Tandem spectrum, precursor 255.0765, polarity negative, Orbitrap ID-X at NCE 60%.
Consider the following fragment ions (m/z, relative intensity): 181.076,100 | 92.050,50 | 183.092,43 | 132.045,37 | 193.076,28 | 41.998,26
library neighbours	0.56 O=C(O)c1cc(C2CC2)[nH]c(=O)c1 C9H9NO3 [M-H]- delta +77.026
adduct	[M-H]-
candidate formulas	C10H16F3O2P (-0.9 ppm), C9H21ClN2S2 (+1.2 ppm), C11H16ClF3O (-1.6 ppm), C12H14F2N2S (-3.1 ppm), C14H12N2O3 (-4.0 ppm); 12 CHNOPSFCl formulas within 5 ppm
formula	C14H12N2O3
fragments	193.076 C13H9N2-; 183.092 C12H11N2-; 181.076 C12H9N2-; 132.045 C8H6NO-; 92.050 C6H6N-; 41.998 CNO-
diagnostic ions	41.998 = cyanate
smiles	Cc1cccc(C(=O)O)c1NC(=O)c1ccncc1
